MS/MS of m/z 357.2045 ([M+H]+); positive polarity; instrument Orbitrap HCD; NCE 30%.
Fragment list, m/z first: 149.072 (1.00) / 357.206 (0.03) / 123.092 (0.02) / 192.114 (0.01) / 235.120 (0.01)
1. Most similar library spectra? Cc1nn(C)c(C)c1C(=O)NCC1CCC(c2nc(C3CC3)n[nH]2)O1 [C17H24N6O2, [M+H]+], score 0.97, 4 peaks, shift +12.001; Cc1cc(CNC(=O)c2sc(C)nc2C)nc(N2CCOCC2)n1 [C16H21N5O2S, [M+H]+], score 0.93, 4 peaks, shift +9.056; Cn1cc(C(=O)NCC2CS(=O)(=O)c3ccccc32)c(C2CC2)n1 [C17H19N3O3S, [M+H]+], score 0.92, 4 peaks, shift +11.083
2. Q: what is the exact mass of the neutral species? 356.1961
3. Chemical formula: C18H24N6O2
4. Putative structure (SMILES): CN(C)c1ncccc1C(=O)NCC1CCC(c2nc(C3CC3)n[nH]2)O1
